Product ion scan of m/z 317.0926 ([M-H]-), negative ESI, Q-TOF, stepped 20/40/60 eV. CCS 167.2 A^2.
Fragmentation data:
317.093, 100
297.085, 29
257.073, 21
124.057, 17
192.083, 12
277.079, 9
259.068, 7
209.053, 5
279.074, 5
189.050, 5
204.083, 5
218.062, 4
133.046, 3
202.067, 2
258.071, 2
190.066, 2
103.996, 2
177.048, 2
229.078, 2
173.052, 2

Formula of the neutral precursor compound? C14H14F4N2O2. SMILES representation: Cc1c(F)cc(C(=O)NCC(F)(F)F)cc1NC(=O)C1CC1.
